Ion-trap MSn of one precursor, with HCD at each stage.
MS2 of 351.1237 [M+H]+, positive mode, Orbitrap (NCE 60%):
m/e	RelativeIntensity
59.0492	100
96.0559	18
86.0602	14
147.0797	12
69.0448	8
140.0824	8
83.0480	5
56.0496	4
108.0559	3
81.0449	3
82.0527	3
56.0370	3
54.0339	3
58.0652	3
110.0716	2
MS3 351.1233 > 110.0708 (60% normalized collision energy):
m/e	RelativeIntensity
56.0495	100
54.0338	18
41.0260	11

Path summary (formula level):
C14H19N6O3S+ -(C9H11N3O3S)-> C5H8N3+
Question: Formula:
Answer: C14H18N6O3S
Question: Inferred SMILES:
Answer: COCCn1cc(NS(=O)(=O)c2cnc3c(c2)c(C)nn3C)cn1
